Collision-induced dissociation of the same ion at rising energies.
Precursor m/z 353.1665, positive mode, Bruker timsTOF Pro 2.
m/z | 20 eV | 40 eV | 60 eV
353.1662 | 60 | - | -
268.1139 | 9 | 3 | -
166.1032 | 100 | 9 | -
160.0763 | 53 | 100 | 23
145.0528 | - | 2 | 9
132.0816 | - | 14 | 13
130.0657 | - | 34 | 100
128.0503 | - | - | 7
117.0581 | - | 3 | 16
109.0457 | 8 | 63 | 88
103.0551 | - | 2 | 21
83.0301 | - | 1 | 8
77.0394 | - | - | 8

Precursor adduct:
[M+H]+
Write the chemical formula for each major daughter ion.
166.1032 C10H13FN+; 160.0763 C10H10NO+; 109.0457 C7H6F+
Molecular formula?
C21H21FN2O2
What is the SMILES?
COc1cccc2[nH]cc(CC(=O)N(Cc3ccccc3F)C3CC3)c12
